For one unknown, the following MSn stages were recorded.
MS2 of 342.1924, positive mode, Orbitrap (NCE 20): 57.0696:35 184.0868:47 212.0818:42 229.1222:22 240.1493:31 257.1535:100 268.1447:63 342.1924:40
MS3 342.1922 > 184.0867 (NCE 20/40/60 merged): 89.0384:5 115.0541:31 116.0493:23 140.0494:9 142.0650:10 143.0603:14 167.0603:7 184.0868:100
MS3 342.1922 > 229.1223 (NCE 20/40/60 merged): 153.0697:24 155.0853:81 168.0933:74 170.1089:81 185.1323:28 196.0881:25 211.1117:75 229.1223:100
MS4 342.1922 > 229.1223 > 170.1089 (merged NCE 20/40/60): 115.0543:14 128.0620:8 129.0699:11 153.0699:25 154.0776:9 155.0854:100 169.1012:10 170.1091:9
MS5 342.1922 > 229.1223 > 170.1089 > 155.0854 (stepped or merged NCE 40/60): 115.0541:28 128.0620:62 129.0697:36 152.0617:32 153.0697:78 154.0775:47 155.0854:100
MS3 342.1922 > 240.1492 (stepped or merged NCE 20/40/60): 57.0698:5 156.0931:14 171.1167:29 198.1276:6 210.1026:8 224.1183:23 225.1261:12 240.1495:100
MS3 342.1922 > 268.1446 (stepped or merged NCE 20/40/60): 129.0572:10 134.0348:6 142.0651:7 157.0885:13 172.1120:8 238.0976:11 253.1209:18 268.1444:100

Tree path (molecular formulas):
C18H24N5O2+ -(C7H14N2O2)-> C11H10N3+
C18H24N5O2+ -(C3H7N5)-> C15H17O2+
adduct: [M+H]+
formula: C18H23N5O2
smiles: CCOC(=O)C1=C(C)Nc2nnnn2C1c1ccc(C(C)(C)C)cc1
